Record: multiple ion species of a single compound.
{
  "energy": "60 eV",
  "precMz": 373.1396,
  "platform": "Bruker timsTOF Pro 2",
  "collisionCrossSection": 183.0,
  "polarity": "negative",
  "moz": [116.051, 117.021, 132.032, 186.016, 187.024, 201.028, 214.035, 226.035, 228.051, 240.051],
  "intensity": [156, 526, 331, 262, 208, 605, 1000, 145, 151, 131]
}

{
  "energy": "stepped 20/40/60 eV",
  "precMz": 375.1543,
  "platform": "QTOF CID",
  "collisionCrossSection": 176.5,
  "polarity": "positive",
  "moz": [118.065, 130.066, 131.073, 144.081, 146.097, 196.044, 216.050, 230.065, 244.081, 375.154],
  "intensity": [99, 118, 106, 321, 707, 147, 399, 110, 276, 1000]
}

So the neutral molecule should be 374.1469 from 373.1396 as [M-H]-, 374.1470 from 375.1543 as [M+H]+.
Question: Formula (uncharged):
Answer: C18H17F3N6
Question: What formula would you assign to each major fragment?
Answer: from the [M-H]- precursor, 214.035 C7H3F3N5-, 187.024 C6H2F3N4-, 132.032 C5H2N5-, 117.021 C5HN4-, 116.051 C8H6N-
Question: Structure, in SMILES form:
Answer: FC(F)(F)c1nc(N2CCCN3c4ccccc4CC3C2)c2nc[nH]c2n1
